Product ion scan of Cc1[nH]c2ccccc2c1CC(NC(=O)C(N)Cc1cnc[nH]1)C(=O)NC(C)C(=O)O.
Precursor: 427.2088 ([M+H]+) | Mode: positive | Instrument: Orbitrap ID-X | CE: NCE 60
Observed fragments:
strong (>30%): 110.071
medium (5-30%): 156.081 158.097 83.060 144.081 93.045 172.100 130.065
weak (<5%): 184.076 248.119 81.044 183.092
